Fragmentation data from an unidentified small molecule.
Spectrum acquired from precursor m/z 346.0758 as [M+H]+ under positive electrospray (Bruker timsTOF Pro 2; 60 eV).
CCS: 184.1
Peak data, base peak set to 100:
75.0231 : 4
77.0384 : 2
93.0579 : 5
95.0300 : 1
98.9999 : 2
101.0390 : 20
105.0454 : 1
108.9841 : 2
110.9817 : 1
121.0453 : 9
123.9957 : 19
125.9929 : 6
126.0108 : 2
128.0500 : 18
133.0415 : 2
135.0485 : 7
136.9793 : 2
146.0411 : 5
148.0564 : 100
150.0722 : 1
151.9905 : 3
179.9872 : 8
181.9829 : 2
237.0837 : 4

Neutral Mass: 345.0680
Precursor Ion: C17H14ClFN3O2+
Fragments: 237.0837 C15H10FN2+; 179.9872 C8H3ClNO2+; 148.0564 C9H7FN+; 146.0411 C9H5FN+; 135.0485 C8H6FN+; 128.0500 C9H6N+; 101.0390 C8H5+; 75.0231 C6H3+
Formula: C17H13ClFN3O2
Rdbe: 12
Groups: amide, benzene ring, indole, aryl fluoride, aryl chloride
Smiles: NC(=O)c1cc(NC(=O)Cc2c[nH]c3cc(F)ccc23)ccc1Cl
Name: 2-chloro-5-[2-(6-fluoro-1H-indol-3-yl)acetamido]benzamide
